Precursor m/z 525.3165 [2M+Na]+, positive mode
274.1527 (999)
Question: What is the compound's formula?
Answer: C13H21N3O2
Question: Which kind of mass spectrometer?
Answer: Bruker timsTOF Pro 2
Question: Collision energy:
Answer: 20 eV
Question: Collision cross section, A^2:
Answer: 231.4
